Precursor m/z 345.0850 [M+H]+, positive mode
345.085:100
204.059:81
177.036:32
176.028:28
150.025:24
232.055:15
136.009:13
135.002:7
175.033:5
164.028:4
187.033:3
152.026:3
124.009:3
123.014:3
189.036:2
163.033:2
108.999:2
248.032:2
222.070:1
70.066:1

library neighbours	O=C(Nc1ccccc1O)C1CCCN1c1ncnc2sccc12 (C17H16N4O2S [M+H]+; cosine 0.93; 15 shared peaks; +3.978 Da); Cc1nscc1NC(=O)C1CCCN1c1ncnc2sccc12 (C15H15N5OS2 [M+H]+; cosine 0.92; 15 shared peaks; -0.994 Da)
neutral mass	344.0766
formula	C16H16N4OS2
fragments	232.055 C11H10N3OS+; 204.059 C10H10N3S+; 177.036 C10H9OS+; 176.028 C8H6N3S+; 175.033 C9H7N2S+; 150.025 C7H6N2S+; 136.009 C6H4N2S+; 135.002 C6H3N2S+
smiles	C1(C(=O)Nc2csc(C)c2)CCCN1c1ncnc2sccc12
instrument	Bruker timsTOF Pro 2
collision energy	stepped 20/40/60 eV
